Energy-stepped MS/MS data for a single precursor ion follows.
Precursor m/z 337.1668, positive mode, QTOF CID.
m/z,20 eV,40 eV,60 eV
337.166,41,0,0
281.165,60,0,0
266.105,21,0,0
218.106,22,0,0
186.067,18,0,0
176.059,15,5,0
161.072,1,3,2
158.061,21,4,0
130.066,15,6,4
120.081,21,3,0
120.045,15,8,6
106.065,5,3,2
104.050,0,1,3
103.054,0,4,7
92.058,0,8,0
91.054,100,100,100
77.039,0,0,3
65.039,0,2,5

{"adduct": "[M+H]+", "fragments": "186.067 C10H8N3O+; 158.061 C10H8NO+; 130.066 C9H8N+; 120.081 C8H10N+; 120.045 C7H6NO+; 91.054 C7H7+", "formula": "C19H20N4O2", "smiles": "CCCOc1ccccc1NC(=O)c1cn(Cc2ccccc2)nn1"}
